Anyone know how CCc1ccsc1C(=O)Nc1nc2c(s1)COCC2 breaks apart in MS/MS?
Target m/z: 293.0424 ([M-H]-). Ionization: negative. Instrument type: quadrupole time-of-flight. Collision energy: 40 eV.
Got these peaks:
125.0182(30) = C5H5N2S-
150.9975(100) = C6H3N2OS-
179.0266(4)
179.0297(8)
263.0318(10) = C12H11N2OS2-
